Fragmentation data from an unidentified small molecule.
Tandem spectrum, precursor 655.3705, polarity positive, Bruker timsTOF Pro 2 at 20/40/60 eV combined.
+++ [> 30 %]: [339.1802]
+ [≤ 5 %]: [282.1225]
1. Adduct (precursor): [2M+Na]+
2. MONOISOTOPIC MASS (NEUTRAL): 316.1899
3. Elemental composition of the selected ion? C34H48N8NaO4+
4. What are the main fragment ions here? 339.1802 C17H24N4NaO2+
5. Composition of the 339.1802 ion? C17H24N4NaO2+
6. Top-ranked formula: C17H24N4O2
7. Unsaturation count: 8
8. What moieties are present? amide; aniline nitrogen; urea; benzene ring; piperazine
9. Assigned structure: O=C(NCCC(=O)N1CCN(c2ccccc2)CC1)NC1CC1
